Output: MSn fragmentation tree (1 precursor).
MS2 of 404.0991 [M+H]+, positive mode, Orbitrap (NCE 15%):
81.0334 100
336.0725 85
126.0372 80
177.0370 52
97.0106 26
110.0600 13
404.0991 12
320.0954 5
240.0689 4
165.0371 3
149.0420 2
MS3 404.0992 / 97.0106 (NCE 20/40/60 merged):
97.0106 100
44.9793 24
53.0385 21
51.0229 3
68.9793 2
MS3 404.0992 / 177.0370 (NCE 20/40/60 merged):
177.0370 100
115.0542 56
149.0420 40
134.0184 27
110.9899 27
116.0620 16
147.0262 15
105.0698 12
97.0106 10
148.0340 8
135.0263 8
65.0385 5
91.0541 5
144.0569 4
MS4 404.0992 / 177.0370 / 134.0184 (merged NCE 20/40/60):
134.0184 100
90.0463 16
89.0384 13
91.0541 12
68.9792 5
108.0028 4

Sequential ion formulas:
C20H22NO4S2+, minus C15H17NO4S gives C5H5S+
C20H22NO4S2+, minus C10H13NO3S gives C10H9OS+, minus C2H3O gives C8H6S+
{"formula": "C20H21NO4S2", "smiles": "CS(=O)(=O)c1ccc(CCC(=O)N(Cc2ccsc2)Cc2ccco2)cc1"}
